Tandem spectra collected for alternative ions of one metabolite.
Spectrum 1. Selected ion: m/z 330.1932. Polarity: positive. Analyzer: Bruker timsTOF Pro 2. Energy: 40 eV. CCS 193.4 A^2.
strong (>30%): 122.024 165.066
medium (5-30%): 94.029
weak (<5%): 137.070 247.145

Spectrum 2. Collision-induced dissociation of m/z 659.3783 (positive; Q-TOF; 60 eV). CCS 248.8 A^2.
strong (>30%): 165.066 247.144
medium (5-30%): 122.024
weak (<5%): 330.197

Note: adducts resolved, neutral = 329.1859 from 330.1932 as [M+H]+, 329.1855 from 659.3783 as [2M+H]+.
Predicted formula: C17H23N5O2. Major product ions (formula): from the [M+H]+ precursor, 165.066 C8H9N2O2+, 122.024 C6H4NO2+, 94.029 C5H4NO+. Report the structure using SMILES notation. c1nnc(C)n1CCNC(=O)c1ccnc(OC2CCCCC2)c1. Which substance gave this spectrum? 2-(cyclohexyloxy)-N-[2-(3-methyl-4H-1,2,4-triazol-4-yl)ethyl]pyridine-4-carboxamide.
